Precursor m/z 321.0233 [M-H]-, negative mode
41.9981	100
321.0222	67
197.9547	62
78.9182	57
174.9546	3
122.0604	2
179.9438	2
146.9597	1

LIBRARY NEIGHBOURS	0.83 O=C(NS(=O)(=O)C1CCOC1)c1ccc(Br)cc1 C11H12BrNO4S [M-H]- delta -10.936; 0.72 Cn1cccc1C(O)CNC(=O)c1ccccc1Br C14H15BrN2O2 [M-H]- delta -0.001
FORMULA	C14H15BrN2O2
FRAGMENTS	197.9547 C7H5BrNO-; 78.9182 Br-; 41.9981 CNO-
RDBE	8
SMILES	O=C(NC1CC(=O)N(C2CC2)C1)c1ccc(Br)cc1
INSTRUMENT	Orbitrap ID-X, MSn scans merged into one pseudo-MS2
COLLISION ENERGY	NCE 20/30/40/60 merged
